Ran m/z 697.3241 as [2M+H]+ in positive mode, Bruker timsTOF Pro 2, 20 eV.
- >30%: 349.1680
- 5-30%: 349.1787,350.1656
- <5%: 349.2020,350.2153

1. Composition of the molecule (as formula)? C20H20N4O2
2. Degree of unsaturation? 13
